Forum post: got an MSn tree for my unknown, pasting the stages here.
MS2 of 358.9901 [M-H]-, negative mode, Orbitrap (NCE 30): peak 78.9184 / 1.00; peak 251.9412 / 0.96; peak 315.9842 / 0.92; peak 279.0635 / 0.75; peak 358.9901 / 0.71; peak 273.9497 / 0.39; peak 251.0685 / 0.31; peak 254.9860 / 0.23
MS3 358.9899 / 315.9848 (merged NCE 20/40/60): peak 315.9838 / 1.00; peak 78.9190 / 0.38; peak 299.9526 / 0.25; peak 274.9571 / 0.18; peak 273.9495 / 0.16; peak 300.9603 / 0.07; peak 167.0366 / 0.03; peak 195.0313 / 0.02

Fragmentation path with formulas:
C13H8BrN6O2-, minus CHNO gives C12H7BrN5O-
Elemental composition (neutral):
C13H9BrN6O2
What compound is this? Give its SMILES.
Cn1cc(-c2noc(-c3cc(Br)cc4[nH]c(=O)[nH]c34)n2)cn1
Structure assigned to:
6-bromo-4-[3-(1-methyl-1H-pyrazol-4-yl)-1,2,4-oxadiazol-5-yl]-2,3-dihydro-1H-1,3-benzodiazol-2-one
